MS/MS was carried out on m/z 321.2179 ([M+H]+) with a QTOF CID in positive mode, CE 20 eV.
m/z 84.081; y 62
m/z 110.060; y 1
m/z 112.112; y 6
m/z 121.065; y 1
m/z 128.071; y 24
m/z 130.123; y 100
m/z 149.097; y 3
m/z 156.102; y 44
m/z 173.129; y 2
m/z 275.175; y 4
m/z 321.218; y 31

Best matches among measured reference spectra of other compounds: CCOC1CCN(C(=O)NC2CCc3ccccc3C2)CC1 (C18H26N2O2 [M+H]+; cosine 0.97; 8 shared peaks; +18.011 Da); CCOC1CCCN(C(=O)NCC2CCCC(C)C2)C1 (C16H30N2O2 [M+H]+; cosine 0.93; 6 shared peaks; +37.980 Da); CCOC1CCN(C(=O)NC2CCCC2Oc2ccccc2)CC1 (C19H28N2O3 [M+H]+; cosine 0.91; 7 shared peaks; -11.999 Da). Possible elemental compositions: C18H28N2O3 (+2.0 ppm), C18H28F4 (-6.5 ppm), C16H27F3N2O (+9.6 ppm); 15 CHNOPSFCl formulas within 10 ppm. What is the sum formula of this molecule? C18H28N2O3. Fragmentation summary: 275.175 C16H23N2O2+; 156.102 C8H14NO2+; 149.097 C10H13O+; 130.123 C7H16NO+; 128.071 C6H10NO2+; 112.112 C7H14N+; 84.081 C5H10N+. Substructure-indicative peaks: 84.081 = tetrahydropyridinium (piperidine type). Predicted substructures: methoxy; urea; benzene ring; piperidine. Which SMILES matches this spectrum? C1(OCC)CCN(C(=O)NC(C)Cc2cccc(OC)c2)CC1.
